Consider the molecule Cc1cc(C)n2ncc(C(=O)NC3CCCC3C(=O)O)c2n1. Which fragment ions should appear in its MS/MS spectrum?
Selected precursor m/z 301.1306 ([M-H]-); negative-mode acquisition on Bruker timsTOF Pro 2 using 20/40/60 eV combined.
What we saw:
Abundant: m/z 146.0725 [C8H8N3-],189.0783 [C9H9N4O-],301.1312 [C15H17N4O3-]
Less abundant: m/z 128.0717 [C6H10NO2-],171.0680 [C9H7N4-]
Low abundance: m/z 65.0145,154.0498 [C7H8NO3-]
CCS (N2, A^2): 169.2
